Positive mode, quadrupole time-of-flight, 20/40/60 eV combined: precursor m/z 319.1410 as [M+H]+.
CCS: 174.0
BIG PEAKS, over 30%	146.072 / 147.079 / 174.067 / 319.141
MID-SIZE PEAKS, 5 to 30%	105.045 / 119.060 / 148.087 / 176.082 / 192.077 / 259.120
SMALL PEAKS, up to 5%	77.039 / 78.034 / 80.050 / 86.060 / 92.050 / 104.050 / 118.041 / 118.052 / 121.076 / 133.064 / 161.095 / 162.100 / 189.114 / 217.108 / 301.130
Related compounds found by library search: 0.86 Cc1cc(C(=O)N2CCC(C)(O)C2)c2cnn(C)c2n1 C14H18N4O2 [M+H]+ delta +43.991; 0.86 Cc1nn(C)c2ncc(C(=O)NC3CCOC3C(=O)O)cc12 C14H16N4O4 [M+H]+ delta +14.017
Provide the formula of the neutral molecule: C15H18N4O4
In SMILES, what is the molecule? Cc1cc(C(=O)N2CCOCC2CC(=O)O)c2cnn(C)c2n1
Annotated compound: 2-(4-{1,6-dimethyl-1H-pyrazolo[3,4-b]pyridine-4-carbonyl}morpholin-3-yl)acetic acid
